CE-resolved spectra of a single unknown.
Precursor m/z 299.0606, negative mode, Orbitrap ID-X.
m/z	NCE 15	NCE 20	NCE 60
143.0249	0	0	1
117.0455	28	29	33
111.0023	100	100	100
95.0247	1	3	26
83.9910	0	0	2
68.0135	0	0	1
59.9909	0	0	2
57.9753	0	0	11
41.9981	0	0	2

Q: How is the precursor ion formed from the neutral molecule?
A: [M-H]-
Q: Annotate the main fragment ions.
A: 117.0455 C7H5N2-; 111.0023 C4H3N2S-
Q: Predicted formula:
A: C14H12N4O2S
Q: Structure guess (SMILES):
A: N#Cc1cccc(NC(=O)OCCSc2ncccn2)c1
